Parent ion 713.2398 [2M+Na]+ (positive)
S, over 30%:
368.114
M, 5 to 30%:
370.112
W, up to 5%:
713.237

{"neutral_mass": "345.1244", "formula": "C18H20ClN3O2", "instrument": "Bruker timsTOF Pro 2", "collision_energy": "stepped 20/40/60 eV", "ccs": "236.9"}
